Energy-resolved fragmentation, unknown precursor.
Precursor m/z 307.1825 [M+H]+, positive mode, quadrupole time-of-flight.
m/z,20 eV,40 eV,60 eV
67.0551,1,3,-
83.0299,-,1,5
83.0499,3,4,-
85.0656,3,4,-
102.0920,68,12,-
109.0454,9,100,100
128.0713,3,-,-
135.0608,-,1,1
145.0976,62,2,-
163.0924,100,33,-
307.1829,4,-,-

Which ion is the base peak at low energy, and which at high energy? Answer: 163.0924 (C11H12F+) and 109.0454 (C7H6F+), respectively.
Question: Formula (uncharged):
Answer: C17H23FN2O2
Question: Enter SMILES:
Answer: C(=O)(NCC1CCOC1)NC1(c2ccc(F)cc2)CCCC1
Question: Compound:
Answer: 3-[1-(4-fluorophenyl)cyclopentyl]-1-[(oxolan-3-yl)methyl]urea
